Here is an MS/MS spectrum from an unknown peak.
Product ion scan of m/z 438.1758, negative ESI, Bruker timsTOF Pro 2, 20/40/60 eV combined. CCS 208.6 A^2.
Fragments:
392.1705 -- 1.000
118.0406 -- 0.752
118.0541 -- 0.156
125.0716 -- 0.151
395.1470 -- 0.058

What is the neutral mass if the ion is [M+HCOO]-? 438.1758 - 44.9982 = 393.1776 Da.
Candidates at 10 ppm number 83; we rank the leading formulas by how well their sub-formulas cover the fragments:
C19H22F3N5O -0.1 ppm, 100%
C17H27N7S2 +1.7 ppm, 100%
C22H21F2N5 +2.8 ppm, 100%
C16H23N7O5 +3.9 ppm, 100%
C21H23N5O3 -6.3 ppm, 100%
Coverage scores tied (C21H23N5O3, C17H27N7S2); formula set to C21H23N5O3 (-6.3 ppm, RDBE 13).
Which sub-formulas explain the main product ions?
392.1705 C21H22N5O3-, loss of formic acid from the adduct (CH2O2)
125.0716 C6H9N2O-, loss of C16H15N3O4
118.0541 C7H6N2-, loss of C15H18N3O5
118.0406 C6H4N3-, loss of C16H20N2O5
Assign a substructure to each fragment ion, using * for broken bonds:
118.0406 *c1cn2cccnc2n1
The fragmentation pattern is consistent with COc1ccccc1CC(=O)N1CCC(NC(=O)c2cn3cccnc3n2)CC1, formula C21H23N5O3.
